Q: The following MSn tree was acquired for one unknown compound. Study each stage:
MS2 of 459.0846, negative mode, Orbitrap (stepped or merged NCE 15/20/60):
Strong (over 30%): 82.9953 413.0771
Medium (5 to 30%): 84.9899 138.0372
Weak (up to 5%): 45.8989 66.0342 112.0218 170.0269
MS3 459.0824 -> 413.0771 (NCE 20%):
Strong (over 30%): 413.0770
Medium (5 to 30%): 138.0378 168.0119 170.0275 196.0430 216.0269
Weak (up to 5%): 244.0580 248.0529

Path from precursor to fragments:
C19H18F3N2O6S- -(CH2O2)-> C18H16F3N2O4S-
1. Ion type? [M+HCOO]-
2. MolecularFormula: C18H17F3N2O4S
3. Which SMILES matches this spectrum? c1csc(CN2C(=O)COCC2C(=O)NCc2ccc(OC(F)(F)F)cc2)c1
